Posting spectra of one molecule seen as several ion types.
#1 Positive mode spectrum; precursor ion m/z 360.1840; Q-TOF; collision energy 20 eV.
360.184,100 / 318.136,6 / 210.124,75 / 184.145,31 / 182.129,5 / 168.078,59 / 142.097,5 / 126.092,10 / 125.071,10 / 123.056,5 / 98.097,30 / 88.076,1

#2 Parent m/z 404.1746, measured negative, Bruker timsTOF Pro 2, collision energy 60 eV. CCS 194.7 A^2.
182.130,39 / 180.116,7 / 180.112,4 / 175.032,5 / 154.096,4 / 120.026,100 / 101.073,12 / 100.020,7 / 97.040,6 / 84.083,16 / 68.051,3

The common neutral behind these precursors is 359.1767 from 360.1840 as [M+H]+; 359.1764 from 404.1746 as [M+HCOO]-.
1. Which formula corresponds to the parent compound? C18H22FN5O2
2. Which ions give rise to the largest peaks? from the [M+HCOO]- precursor, 182.130 C9H16N3O-, 120.026 C7H3FN-, 101.073 C4H9N2O-, 100.020 C7H2N-, 84.083 C5H10N-
3. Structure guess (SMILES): CC(C)N1C(=O)NC2CN(C(=O)NCc3ccc(C#N)c(F)c3)CCC21
